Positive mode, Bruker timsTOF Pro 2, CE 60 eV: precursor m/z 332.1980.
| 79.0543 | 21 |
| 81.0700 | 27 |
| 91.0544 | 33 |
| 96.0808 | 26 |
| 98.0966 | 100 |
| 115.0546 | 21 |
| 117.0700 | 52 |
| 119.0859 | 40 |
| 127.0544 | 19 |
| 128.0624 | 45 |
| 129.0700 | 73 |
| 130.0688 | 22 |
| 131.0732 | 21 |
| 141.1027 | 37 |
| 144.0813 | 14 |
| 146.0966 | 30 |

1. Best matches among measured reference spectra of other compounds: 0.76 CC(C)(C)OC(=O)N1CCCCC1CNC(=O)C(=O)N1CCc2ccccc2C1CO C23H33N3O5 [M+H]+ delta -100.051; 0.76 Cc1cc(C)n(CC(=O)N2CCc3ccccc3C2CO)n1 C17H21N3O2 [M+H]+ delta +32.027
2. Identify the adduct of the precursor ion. [M+NH4]+
3. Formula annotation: C18H22N2O3
4. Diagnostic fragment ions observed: 91.0544 = benzyl/tropylium
5. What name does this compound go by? (4aR,7aS)-1-(3-cyclopropyl-4-methoxybenzoyl)-octahydro-1H-pyrrolo[3,4-b]pyridin-5-one
6. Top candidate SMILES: COc1ccc(C(=O)N2CCCC3C(=O)NCC32)cc1C1CC1
